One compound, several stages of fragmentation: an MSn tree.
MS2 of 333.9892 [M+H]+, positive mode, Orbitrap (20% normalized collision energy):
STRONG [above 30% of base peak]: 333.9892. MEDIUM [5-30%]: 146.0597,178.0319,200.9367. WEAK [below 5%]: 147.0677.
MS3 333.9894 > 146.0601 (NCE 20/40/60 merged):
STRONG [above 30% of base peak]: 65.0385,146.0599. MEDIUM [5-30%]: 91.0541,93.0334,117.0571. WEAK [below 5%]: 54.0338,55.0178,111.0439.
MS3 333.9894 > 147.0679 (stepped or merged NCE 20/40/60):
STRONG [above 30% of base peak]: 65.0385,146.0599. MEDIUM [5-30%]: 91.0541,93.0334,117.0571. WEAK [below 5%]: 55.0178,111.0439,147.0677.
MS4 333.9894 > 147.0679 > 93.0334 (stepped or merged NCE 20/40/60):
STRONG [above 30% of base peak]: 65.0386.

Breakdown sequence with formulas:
C15H13BrNOS+ -(C6H5BrS)-> C9H8NO+
C15H13BrNOS+ -(C6H4BrS)-> C9H9NO+
Which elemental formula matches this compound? C15H12BrNOS
Best-matching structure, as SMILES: Brc1ccc(SCCc2nc3ccccc3o2)cc1
